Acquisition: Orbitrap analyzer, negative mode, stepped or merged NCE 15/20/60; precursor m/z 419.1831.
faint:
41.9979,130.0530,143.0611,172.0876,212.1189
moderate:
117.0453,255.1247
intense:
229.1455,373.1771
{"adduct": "[M+HCOO]-", "neutral_mass": "374.1855", "precursor_ion": "C22H23N6O3-", "formula": "C21H22N6O", "groups": "tertiary amine, nitrile, urea, benzene ring, piperidine, imidazole", "smiles": "CN1CCC(NC(=O)Nc2ccc(C#N)cc2)CC1c1nc2ccccc2[nH]1", "name": "Glasdegib"}
